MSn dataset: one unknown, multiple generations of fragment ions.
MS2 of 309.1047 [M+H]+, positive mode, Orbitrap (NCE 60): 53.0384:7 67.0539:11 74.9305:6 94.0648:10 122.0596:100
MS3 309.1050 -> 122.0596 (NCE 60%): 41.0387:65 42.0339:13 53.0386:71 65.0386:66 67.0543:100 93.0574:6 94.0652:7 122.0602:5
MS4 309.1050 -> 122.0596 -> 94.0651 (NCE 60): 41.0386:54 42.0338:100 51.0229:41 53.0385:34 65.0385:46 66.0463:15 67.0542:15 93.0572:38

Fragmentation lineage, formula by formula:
C15H15F2N2O3+ -(C8H7F2NO2)-> C7H8NO+ -(CO)-> C6H8N+
1. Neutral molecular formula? C15H14F2N2O3
2. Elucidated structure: C(=O)(O)C(NC(=O)c1cc(C)[nH]c1C)c1cc(F)ccc1F
